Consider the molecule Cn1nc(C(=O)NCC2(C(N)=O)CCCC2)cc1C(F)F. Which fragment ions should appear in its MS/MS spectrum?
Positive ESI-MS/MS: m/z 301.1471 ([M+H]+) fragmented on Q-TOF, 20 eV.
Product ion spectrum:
284.1217=100% C13H16F2N3O2+
256.1263=49% C12H16F2N3O+
189.0683=5%
176.0633=45% C6H8F2N3O+
159.0363=15% C6H5F2N2O+
81.0697=5% C6H9+
